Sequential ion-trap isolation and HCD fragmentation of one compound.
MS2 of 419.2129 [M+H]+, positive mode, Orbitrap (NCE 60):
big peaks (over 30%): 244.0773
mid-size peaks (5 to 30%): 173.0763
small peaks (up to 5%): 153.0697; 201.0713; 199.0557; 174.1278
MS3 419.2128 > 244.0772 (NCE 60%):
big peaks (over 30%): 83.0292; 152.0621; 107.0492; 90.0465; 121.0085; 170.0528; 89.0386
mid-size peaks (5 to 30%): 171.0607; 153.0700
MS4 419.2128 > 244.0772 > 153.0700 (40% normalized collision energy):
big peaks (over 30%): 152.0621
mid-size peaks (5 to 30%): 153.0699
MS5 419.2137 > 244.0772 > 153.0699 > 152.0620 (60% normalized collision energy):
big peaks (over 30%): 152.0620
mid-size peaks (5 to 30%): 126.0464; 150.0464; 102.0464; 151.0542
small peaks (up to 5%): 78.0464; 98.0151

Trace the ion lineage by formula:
C26H28FN2O2+ -(C12H17N)-> C14H11FNO2+ -(C2H2FNO2)-> C12H9+ -(H)-> C12H8+
Formula	C26H27FN2O2
Smiles	Cc1cc(C)cc(C2CCCN2Cc2ccc(Oc3ccc(C(N)=O)cc3F)cc2)c1
Name	Aticaprant
